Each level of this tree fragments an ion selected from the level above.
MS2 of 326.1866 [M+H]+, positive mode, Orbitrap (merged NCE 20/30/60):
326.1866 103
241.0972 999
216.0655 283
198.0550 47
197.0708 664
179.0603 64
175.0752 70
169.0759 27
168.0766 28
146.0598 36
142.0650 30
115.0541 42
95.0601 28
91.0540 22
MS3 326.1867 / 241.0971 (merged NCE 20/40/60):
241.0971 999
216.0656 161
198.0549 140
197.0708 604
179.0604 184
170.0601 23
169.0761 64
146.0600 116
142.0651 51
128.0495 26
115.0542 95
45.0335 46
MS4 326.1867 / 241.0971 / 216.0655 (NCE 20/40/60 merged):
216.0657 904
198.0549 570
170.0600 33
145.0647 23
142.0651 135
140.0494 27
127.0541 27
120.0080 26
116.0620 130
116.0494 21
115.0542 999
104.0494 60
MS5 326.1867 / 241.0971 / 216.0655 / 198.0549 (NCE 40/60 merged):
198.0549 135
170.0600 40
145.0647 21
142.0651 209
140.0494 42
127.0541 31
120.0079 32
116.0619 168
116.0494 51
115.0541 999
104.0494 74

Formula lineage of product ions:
C19H24N3O2+, minus C5H11N gives C14H13N2O2+
Formula	C19H23N3O2
Smiles	CCN(CCNC(=O)c1ccc(-c2ccccc2)[nH]c1=O)C1CC1
